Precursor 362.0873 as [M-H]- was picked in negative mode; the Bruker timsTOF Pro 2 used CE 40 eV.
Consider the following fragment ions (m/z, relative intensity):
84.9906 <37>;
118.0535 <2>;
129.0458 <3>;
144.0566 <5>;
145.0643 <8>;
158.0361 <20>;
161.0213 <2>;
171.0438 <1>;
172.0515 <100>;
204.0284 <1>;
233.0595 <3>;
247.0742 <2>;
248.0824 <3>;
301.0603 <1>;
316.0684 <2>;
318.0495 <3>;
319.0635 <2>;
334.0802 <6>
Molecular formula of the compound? C16H12F3N5O2. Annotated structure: Cc1ccc(-n2cnnn2)cc1NC(=O)c1ccc(OC(F)(F)F)cc1.
